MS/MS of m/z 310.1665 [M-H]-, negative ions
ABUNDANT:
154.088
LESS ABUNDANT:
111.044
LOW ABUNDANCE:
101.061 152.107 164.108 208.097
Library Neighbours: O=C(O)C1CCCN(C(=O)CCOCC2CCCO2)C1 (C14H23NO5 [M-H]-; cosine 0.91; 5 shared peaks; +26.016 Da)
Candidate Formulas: C16H25NO5 (+1.6 ppm), C13H26FNO6 (-2.1 ppm), C9H22FN7O4 (+6.6 ppm); 19 CHNOPSFCl formulas within 10 ppm
Formula: C16H25NO5
Smiles: O=C(CCOC1CCOCC1)N1CC2CCCC2(C(=O)O)C1
Instrument: Bruker timsTOF Pro 2
Collision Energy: 60 eV
Ccs: 189.1
